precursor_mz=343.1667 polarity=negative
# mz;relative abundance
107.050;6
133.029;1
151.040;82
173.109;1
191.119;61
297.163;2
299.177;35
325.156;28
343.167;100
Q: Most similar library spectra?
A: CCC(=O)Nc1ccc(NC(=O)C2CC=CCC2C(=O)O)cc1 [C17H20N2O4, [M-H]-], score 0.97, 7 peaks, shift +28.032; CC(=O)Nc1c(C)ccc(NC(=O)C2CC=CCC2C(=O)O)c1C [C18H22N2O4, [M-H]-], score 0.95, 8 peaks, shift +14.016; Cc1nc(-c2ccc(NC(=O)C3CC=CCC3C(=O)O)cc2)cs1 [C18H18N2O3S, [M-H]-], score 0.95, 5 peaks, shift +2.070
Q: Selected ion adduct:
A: [M-H]-
Q: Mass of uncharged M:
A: 344.1736
Q: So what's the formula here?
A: C19H24N2O4
Q: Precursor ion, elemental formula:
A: C19H23N2O4-
Q: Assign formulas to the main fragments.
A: 325.156 C19H21N2O3-; 299.177 C18H23N2O2-; 191.119 C11H15N2O-; 151.040 C8H7O3-; 107.050 C7H7O-
Q: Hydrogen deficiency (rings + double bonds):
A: 9
Q: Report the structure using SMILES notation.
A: CCCC(=O)Nc1cccc(NC(=O)C2CC=CCC2C(=O)O)c1C
Q: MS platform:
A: Bruker timsTOF Pro 2
Q: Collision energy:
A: 20 eV
Q: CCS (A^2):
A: 189.8
